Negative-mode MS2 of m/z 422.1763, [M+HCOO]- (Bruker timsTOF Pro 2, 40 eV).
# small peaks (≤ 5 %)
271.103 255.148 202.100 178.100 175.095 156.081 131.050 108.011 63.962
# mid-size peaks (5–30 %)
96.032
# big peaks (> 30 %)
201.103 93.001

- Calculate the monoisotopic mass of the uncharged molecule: 377.1773
- Proposed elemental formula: C19H27N3O3S
- Give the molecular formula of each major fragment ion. 201.103 C12H13N2O-; 108.011 C2H6NO2S-; 93.001 C2H5O2S-; 63.962 O2S-
- Write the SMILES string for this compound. C(c1ccc(C)cc1)N(CC#C)C(=O)NC1CCN(S(=O)(=O)CC)CC1
